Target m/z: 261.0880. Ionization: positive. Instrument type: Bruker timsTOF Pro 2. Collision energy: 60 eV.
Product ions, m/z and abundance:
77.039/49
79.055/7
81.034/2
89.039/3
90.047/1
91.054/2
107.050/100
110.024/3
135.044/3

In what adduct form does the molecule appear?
[M+H]+
Assigned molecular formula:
C13H12N2O4
Canonical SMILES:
c1cc(CNC(=O)c2ncoc2C)ccc1C(=O)O
